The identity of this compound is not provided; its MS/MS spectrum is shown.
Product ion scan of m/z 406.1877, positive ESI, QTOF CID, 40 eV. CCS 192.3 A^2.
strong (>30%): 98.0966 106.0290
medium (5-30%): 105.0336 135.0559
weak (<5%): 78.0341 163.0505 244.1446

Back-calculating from [M+H]+, 406.1877 - 1.0073 yields a neutral mass of 405.1804 Da.
A 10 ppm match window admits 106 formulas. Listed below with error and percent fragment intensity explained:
C22H23N5O3 +0.8 ppm, 100%
C19H24FN5O4 -2.0 ppm, 100%
C17H24ClN9O +2.9 ppm, 100%
Fragment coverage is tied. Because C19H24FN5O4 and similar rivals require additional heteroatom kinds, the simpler C22H23N5O3 is chosen (+0.8 ppm; RDBE 14).
MS2 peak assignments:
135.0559 C7H7N2O+, loss of C15H17N3O2
106.0290 C6H4NO+, loss of C16H20N4O2
105.0336 C7H5O+, loss of C15H19N5O2
98.0966 C6H12N+, loss of C16H12N4O3
With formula C22H23N5O3, the structure that explains the spectrum is O=C(NCC(=O)N1CCCCCC1c1noc(-c2ccccc2)n1)c1cccnc1.
Isomers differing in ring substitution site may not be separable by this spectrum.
